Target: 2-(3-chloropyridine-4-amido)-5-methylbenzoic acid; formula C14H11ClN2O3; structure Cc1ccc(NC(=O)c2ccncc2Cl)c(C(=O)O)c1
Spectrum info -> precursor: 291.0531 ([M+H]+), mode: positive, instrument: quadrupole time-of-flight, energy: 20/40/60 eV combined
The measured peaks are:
| mz | rel. int. [%] | Annotation |
| --- | --- | --- |
| 77.039 | 17 | C6H5+ |
| 78.035 | 3 | C5H4N+ |
| 104.050 | 37 | C7H6N+ |
| 111.996 | 4 | C5H3ClN+ |
| 113.003 | 5 | C8HO+ |
| 114.011 | 6 | C5H5ClN+ |
| 139.990 | 9 | C6H3ClNO+ |
| 160.040 | 51 | C9H6NO2+ |
| 181.076 | 4 | C12H9N2+ |
| 182.084 | 3 | C12H10N2+ |
| 209.071 | 2 | C13H9N2O+ |
| 210.079 | 5 | C13H10N2O+ |
| 245.048 | 7 | C13H10ClN2O+ |
| 247.064 | 3 | C13H12ClN2O+ |
| 273.043 | 100 | C14H10ClN2O2+ |
| 291.054 | 51 | C14H12ClN2O3+ |
Collision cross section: 171.0
